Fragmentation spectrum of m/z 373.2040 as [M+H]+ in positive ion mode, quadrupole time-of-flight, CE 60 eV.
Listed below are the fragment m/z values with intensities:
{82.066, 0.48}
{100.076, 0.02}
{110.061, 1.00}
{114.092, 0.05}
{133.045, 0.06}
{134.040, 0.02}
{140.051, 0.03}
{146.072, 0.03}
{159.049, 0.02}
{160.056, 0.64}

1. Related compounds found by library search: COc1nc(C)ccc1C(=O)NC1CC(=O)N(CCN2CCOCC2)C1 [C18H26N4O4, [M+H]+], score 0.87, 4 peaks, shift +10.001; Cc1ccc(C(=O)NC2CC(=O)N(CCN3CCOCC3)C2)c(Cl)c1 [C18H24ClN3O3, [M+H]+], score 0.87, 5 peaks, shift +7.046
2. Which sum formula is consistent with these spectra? C20H25FN4O2
3. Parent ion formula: C20H26FN4O2+
4. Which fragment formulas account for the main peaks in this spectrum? 160.056 C10H7FN+; 114.092 C6H12NO+; 82.066 C5H8N+
5. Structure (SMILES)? O=C1CC(NCc2cc(F)cc3cccnc23)CN1CCN1CCOCC1
